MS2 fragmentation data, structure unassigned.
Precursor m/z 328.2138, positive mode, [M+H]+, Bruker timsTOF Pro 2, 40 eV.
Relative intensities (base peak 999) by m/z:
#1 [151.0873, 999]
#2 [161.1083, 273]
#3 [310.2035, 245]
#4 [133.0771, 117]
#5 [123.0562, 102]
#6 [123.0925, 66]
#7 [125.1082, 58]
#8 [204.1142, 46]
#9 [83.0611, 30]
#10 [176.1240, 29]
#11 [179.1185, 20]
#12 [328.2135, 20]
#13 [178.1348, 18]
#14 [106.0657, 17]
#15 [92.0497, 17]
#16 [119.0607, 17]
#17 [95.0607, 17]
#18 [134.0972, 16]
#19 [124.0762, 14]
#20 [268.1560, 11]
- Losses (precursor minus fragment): H2O (water) to 310.2035
- Composition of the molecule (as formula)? C18H25N5O
- Substructure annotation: amide, aniline nitrogen, pyridine, piperidine, pyrazole
- Annotated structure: CC(C)c1nn(C)cc1C(=O)Nc1ccc(N2CCCCC2)cn1
